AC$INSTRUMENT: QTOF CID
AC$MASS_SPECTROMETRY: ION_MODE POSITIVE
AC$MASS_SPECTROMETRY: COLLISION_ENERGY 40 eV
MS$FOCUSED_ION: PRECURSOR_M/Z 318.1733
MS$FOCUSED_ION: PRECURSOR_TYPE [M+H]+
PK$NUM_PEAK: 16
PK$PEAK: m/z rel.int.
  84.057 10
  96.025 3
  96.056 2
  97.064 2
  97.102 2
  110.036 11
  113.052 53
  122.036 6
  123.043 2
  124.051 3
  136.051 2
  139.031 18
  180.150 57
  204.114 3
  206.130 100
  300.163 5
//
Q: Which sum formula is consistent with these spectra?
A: C16H20FN5O
Q: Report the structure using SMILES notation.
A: O=C(Nc1cncc(F)c1)Nc1cc(CC2CCCCC2)n[nH]1
